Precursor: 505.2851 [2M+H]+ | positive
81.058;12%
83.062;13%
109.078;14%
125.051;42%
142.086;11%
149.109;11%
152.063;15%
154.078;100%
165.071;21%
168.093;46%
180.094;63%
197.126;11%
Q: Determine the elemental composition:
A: C12H17FN4O
Q: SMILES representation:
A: CCc1ncnc(N2CC(NC3COC3)C2)c1F
Q: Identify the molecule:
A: 1-(6-ethyl-5-fluoropyrimidin-4-yl)-N-(oxetan-3-yl)azetidin-3-amine
Q: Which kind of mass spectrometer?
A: Bruker timsTOF Pro 2
Q: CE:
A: 60 eV
Q: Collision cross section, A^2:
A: 230.2
